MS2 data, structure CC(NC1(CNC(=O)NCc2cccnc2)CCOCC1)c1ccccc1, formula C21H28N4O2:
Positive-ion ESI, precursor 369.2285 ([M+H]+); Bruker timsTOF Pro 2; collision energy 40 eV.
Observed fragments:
small peaks [≤ 5 %] at m/z 92.0507	131.1186.
mid-size peaks [5–30 %] at m/z 77.0395	79.0552	84.0819	96.0814	103.0552	109.0770	114.0923	152.0823	218.1297	248.1403.
big peaks [> 30 %] at m/z 97.0660	105.0708	135.0562.
Ion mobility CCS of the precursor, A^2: 190.1
